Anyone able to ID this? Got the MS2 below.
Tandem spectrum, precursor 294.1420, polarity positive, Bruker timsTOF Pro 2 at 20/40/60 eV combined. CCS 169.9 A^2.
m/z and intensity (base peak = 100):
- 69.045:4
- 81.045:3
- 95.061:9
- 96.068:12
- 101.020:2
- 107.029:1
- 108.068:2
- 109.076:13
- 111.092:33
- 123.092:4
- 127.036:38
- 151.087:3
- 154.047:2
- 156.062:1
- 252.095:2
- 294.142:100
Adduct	[M+H]+
Formula	C15H17F2N3O
Smiles	CC(C)c1nccn1CC(=O)NCc1cc(F)cc(F)c1
